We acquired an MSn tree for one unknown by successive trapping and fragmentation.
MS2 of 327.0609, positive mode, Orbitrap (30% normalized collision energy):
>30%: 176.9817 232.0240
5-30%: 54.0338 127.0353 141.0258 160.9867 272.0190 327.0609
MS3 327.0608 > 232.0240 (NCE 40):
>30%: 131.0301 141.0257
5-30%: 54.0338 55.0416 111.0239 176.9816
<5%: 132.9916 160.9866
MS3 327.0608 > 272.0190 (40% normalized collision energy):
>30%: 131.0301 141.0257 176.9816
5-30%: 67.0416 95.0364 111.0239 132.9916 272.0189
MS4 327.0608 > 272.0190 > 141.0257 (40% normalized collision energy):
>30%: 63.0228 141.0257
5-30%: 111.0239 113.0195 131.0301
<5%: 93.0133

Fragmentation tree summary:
C14H13F2N2O3S+ -(C5H5NO)-> C9H8F2NO2S+
ADDUCT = [M+H]+
FORMULA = C14H12F2N2O3S
SMILES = O=S(=O)(c1cc(F)cc(F)c1)N1CC(Oc2ccncc2)C1
